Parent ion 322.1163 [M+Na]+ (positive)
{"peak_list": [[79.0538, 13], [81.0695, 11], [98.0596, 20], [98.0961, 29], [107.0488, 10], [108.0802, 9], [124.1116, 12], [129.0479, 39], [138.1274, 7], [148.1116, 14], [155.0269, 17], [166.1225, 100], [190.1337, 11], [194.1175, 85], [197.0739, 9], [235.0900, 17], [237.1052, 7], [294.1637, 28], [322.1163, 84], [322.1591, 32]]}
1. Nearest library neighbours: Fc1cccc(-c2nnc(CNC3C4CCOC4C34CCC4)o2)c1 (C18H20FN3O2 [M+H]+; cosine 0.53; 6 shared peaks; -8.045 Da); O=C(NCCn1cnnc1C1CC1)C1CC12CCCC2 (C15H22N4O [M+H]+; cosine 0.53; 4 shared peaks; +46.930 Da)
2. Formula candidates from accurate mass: C16H17N3O3 (+0.3 ppm), C13H21ClF3NO (+2.3 ppm), C11H18ClN7O (+3.2 ppm), C11H17F4N3O2 (+4.6 ppm); 15 CHNOPSFCl formulas within 5 ppm
3. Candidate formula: C16H17N3O3
4. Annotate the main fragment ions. 98.0596 C5H8NO+, 81.0695 C6H9+, 79.0538 C6H7+
5. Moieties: amide, benzene ring, pyrimidine
6. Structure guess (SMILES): c1ccccc1Oc1cnc(NC(=O)C2CCCCO2)nc1
7. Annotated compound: N-(5-phenoxypyrimidin-2-yl)oxane-2-carboxamide
8. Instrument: Orbitrap ID-X
9. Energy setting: merged NCE 20/30/60
